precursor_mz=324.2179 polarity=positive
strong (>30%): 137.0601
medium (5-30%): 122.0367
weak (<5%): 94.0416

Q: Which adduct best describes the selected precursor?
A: [M+H]+
Q: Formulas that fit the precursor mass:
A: C18H29NO4 (+3.0 ppm), C13H30ClN5O2 (+5.6 ppm), C12H30N5O3P (+6.2 ppm), C14H31FN3O2P (-9.8 ppm); 15 CHNOPSFCl formulas within 10 ppm
Q: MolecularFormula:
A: C18H29NO4
Q: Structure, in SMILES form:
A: O(C)c1cc(CN2CC(OC)CC2COC)ccc1OC(C)C
Q: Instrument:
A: Bruker timsTOF Pro 2
Q: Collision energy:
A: 40 eV
Q: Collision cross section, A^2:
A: 181.4
